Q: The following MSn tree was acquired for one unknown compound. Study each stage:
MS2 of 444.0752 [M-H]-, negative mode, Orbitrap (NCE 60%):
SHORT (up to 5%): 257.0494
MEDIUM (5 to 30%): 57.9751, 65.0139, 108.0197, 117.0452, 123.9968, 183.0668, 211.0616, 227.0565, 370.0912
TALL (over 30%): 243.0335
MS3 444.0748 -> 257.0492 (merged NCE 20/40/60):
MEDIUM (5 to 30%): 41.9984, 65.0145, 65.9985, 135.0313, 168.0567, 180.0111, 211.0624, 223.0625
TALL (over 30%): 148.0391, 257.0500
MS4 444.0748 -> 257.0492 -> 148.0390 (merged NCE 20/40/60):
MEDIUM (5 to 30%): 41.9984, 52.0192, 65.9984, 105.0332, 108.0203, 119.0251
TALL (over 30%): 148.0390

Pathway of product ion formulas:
C20H13F3N5O2S- -(C8H4F3NO)-> C12H9N4OS-
Empirical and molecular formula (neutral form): C20H14F3N5O2S
Canonical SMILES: FC(F)(F)c1cccc(NC(=O)CSc2nc3[nH]ncc3c(=O)n2-c2ccccc2)c1
